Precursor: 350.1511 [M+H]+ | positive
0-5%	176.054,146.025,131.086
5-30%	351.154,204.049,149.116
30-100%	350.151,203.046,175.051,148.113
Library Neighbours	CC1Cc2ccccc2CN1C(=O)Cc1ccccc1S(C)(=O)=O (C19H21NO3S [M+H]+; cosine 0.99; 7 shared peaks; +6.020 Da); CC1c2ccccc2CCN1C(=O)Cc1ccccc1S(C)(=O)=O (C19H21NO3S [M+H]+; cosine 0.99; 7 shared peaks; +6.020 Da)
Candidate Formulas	C13H24F4NO3P (+2.4 ppm), C20H19N3O3 (+3.4 ppm), C12H23N5O5S (+5.3 ppm), C11H25ClFN3O6 (+6.4 ppm), C10H25FN3O7P (+6.9 ppm); 62 CHNOPSFCl formulas within 10 ppm
Formula	C20H19N3O3
Precursor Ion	C20H20N3O3+
Rdbe	13
Smiles	CC1c2ccccc2CCN1C(=O)Cn1c(=O)[nH]c2ccccc2c1=O
Instrument	Bruker timsTOF Pro 2
Collision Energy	20 eV
Ccs	181.3
